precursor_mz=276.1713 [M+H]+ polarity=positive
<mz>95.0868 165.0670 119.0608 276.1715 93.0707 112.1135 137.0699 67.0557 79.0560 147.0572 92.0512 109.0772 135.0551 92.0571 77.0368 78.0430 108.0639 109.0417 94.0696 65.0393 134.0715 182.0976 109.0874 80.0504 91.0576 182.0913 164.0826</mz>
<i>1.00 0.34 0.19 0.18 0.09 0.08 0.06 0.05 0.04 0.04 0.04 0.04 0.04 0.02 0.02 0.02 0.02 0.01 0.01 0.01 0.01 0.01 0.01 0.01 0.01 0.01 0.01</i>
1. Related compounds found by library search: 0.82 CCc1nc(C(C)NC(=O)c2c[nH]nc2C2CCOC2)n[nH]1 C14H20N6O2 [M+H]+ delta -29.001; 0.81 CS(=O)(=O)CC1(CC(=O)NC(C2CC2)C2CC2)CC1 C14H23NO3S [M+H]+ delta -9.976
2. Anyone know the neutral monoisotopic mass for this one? 275.1634
3. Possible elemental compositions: C12H22FN3O3 (-1.8 ppm), C15H21N3O2 (+2.3 ppm), C12H25N3O2S (-9.9 ppm); 9 CHNOPSFCl formulas within 10 ppm
4. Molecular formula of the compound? C15H21N3O2
5. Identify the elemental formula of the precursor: C15H22N3O2+
6. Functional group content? amide; pyrazole
7. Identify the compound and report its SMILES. C1CC1C(NC(=O)c1c[nH]nc1C1CCOC1)C1CC1
8. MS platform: Bruker timsTOF Pro 2
9. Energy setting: stepped 20/40/60 eV
10. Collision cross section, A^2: 166.6
